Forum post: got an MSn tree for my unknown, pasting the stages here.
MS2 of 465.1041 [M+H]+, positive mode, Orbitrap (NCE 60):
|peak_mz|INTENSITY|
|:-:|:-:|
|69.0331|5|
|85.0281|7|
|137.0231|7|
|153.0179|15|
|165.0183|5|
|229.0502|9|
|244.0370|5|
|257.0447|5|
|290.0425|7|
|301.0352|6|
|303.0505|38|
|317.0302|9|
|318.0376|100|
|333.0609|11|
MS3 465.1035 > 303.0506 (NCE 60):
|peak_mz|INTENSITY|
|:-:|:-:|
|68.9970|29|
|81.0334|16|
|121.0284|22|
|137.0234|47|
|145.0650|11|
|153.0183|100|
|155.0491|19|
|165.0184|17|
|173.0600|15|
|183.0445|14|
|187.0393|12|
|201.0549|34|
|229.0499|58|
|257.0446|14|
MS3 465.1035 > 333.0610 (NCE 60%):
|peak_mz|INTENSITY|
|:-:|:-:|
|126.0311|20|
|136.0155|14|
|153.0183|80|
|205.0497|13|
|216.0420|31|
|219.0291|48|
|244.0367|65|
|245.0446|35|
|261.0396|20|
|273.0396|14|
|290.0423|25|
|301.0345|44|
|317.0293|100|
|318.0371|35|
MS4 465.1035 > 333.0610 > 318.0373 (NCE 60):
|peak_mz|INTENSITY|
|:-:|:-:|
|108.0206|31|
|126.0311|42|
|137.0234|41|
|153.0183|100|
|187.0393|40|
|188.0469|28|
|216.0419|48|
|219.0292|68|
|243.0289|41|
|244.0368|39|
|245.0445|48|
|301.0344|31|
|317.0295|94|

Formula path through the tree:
C21H21O12+ -(C6H10O5)-> C15H11O7+
C21H21O12+ -(C5H8O4)-> C16H13O8+ -(CH3)-> C15H10O8+
Formula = C21H20O12
Np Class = Shikimates and Phenylpropanoids; Flavonoids
Smiles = O=c1c(O)c(-c2ccc(O)c(OC3OC(CO)C(O)C(O)C3O)c2)oc2cc(O)cc(O)c12
Name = quercetin-3'-glucoside
